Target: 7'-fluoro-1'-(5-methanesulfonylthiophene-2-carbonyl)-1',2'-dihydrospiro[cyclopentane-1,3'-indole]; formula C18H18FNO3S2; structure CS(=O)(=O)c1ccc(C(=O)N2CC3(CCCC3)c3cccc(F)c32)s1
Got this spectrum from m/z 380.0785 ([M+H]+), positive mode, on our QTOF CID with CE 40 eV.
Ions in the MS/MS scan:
data = [(97.9827,12),(125.9775,3),(126.9853,9),(188.9681,100,"C6H5O3S2+")]
